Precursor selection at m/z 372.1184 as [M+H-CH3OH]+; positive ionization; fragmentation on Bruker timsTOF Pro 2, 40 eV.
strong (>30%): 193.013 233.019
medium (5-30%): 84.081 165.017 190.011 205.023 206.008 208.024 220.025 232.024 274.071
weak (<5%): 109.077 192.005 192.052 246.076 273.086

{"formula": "C20H22FN3O3S", "smiles": "CCc1nc(C2CCCCN2C(=O)c2sc3cccc(F)c3c2COC)no1"}
